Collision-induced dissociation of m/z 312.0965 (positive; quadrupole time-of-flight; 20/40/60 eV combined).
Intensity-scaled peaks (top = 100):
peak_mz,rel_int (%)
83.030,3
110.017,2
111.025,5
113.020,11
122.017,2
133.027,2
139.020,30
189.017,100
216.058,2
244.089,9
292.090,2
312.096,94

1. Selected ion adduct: [M+H]+
2. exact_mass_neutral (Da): 311.0882
3. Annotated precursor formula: C14H13F3N3O2+
4. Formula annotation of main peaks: 244.089 C13H11FN3O+; 189.017 C8H4F3O2+; 139.020 C7H4FO2+
5. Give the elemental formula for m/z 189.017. C8H4F3O2+
6. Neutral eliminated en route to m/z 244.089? CH2F2O
7. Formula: C14H12F3N3O2
8. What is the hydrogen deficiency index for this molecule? 9
9. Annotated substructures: amide, benzene ring, pyrazole, aryl fluoride
10. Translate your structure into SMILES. O=C(c1cc(OC(F)F)ccc1F)N1CCCc2n[nH]cc21
